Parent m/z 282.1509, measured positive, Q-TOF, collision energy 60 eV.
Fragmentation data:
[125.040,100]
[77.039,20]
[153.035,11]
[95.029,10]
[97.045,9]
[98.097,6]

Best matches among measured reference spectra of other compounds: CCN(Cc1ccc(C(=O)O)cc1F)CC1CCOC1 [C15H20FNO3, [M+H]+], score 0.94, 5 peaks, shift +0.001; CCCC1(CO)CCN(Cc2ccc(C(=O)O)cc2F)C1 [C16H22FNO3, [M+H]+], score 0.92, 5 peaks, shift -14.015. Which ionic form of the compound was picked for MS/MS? [M+H]+. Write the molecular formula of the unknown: C15H20FNO3. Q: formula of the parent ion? C15H21FNO3+. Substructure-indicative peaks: 77.039 = phenyl. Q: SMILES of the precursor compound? O=C(O)c1ccc(CN2CCCCCC2CO)c(F)c1.
